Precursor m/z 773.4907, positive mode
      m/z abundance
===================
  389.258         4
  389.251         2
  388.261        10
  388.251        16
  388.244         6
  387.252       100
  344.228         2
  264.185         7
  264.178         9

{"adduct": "[2M+H]+", "formula": "C20H30N6O2", "groups": "amide; secondary amine; pyrrolidine; pyrimidine", "smiles": "CCc1onc(C)c1CNC1CCN(c2nc(C(=O)N(C)C)nc(C)c2C)C1", "instrument": "Bruker timsTOF Pro 2", "collision_energy": "40 eV"}
